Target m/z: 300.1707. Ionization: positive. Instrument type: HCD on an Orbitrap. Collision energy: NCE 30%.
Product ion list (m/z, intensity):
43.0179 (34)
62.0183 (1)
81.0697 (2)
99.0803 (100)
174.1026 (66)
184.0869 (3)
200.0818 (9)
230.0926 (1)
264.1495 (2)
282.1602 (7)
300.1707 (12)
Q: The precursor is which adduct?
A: [M+H]+
Q: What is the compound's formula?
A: C17H21N3O2
Q: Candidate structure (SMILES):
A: Cc1cn(-c2ccccc2)nc1NC(=O)C1OC(C)CC1C
